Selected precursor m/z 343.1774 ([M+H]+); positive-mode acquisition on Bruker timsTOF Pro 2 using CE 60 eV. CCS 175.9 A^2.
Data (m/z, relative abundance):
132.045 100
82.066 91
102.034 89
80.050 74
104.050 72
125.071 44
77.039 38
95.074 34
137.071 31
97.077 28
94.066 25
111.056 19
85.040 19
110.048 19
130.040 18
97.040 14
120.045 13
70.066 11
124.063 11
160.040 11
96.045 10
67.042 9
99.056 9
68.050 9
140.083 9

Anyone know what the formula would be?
C18H22N4O3
What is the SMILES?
CC(C)N1C(=O)NC2CN(C(=O)COc3ccccc3C#N)CCC21
